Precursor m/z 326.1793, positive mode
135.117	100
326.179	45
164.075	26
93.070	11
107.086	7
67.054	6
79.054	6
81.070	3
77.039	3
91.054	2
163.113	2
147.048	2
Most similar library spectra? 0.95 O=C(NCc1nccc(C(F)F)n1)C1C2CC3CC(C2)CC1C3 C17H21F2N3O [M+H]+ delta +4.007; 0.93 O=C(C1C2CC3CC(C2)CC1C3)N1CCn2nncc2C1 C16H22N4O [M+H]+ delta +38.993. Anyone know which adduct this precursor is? [M+H]+. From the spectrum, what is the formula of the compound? C17H27NO3S. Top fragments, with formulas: 164.075 C6H14NO2S+, 135.117 C10H15+, 93.070 C7H9+. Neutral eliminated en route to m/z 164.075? C11H14O. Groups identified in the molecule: amide, sulfone. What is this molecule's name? N-{[1-(methanesulfonylmethyl)cyclopropyl]methyl}adamantane-2-carboxamide. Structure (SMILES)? C1C2CC3CC1C(C(=O)NCC1(CS(C)(=O)=O)CC1)C(C3)C2. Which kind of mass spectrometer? Bruker timsTOF Pro 2. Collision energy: stepped 20/40/60 eV. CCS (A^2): 174.4.
